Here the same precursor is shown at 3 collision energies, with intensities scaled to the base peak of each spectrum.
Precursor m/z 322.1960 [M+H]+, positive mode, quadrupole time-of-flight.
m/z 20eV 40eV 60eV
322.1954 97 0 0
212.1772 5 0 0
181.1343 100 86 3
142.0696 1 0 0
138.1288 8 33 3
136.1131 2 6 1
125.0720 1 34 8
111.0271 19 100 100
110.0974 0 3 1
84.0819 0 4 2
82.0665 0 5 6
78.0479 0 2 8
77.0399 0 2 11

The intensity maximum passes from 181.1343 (C10H17N2O+) at low energy to 111.0271 (C6H7S+) at high energy.
{"formula": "C17H27N3OS", "name": "3-methyl-1-[1-(2-methylprop-2-en-1-yl)piperidin-4-yl]-3-[(5-methylthiophen-2-yl)methyl]urea", "smiles": "c1cc(C)sc1CN(C)C(=O)NC1CCN(CC(=C)C)CC1"}
